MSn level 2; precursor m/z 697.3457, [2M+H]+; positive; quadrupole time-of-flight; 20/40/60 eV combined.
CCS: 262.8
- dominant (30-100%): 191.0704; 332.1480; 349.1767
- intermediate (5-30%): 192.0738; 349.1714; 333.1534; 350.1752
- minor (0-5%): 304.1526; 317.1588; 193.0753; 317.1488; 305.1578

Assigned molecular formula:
C18H24N2O5
Structure, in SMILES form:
COCC1(C(N)=O)CCCN1C(=O)c1ccc(OC2CC2)cc1OC
